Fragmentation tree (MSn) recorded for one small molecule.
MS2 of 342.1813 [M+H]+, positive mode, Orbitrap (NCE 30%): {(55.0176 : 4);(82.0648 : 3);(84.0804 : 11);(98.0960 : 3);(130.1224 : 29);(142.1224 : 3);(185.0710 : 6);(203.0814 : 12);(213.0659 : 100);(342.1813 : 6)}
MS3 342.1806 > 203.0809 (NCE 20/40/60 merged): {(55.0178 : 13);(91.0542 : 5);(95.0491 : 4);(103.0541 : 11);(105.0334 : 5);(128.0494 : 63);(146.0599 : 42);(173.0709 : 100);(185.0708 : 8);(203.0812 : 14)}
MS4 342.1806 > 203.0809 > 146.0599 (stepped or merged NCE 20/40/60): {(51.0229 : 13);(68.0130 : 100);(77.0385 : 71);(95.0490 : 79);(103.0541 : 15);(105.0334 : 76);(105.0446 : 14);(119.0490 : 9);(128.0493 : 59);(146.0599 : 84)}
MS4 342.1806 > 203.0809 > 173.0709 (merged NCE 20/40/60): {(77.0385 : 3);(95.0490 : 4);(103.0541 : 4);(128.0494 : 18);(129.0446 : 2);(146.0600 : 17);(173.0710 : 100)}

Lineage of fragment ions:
C19H24N3O3+ -(C8H13NO)-> C11H11N2O2+ -(C2H3NO)-> C9H8NO+
C19H24N3O3+ -(C8H13NO)-> C11H11N2O2+ -(CH2O)-> C10H9N2O+
FORMULA	C19H23N3O3
SMILES	c1cccc(-c2cc(=O)n(CC(=O)N3CCCC(OCC)C3)cn2)c1
